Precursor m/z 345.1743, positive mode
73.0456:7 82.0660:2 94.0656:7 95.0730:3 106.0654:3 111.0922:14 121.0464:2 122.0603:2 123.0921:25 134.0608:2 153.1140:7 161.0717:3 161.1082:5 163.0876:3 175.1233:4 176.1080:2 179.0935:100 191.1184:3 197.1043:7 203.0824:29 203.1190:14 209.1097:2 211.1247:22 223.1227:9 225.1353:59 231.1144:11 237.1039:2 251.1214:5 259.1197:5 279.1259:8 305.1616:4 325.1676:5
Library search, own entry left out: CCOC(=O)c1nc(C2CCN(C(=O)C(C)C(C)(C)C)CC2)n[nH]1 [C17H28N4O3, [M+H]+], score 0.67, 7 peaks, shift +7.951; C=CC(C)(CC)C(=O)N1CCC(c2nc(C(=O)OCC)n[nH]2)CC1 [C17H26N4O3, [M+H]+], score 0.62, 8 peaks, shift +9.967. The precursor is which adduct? [M+H]+. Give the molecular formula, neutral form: C15H22F2N4O3. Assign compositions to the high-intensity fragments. 325.1676 C15H22FN4O3+, 305.1616 C15H21N4O3+, 153.1140 C7H13N4+, 94.0656 C6H8N+, 73.0456 C4H6F+. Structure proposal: CCOC(=O)c1nc(C2CCN(C(=O)CCC(C)(F)F)CC2)n[nH]1. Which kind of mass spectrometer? Bruker timsTOF Pro 2. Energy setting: 40 eV. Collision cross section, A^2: 175.2.
